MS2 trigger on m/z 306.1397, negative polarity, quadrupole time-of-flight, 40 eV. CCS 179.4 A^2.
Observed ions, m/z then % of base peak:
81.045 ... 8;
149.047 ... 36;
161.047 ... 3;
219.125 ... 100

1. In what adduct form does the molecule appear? [M-H]-
2. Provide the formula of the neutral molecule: C14H21N5OS
3. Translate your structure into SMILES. CCc1nnc(NC(=O)c2cc(C)n(C(CC)CC)n2)s1
